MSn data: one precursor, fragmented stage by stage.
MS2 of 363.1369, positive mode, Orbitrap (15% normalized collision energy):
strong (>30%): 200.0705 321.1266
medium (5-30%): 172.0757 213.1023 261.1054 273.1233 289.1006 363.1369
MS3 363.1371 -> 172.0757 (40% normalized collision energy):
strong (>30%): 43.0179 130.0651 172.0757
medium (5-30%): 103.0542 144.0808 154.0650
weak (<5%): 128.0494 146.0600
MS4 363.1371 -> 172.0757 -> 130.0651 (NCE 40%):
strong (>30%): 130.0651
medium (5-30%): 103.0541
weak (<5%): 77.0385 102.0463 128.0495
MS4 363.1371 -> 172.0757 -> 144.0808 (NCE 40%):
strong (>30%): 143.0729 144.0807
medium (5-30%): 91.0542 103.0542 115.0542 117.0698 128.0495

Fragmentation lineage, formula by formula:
C18H23N2O4S+ -(C7H13NO3S)-> C11H10NO+ -(C2H2O)-> C9H8N+
C18H23N2O4S+ -(C7H13NO3S)-> C11H10NO+ -(CO)-> C10H10N+
Ion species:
[M+H]+
Give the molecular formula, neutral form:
C18H22N2O4S
Deduced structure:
COC(=O)C(CCSC)NC(=O)Cn1cc(C(C)=O)c2ccccc21
